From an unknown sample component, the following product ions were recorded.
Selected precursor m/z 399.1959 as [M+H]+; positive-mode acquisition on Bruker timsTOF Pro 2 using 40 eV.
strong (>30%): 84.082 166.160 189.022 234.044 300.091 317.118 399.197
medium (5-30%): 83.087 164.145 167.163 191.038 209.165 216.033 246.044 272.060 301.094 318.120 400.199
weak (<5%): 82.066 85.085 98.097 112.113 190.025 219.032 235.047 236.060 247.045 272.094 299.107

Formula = C22H27ClN4O
Smiles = C1CCCC(N2CCC(NC(=O)c3ccnc(-c4ccc(Cl)cc4)n3)CC2)C1
Name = 2-(4-chlorophenyl)-N-(1-cyclohexylpiperidin-4-yl)pyrimidine-4-carboxamide
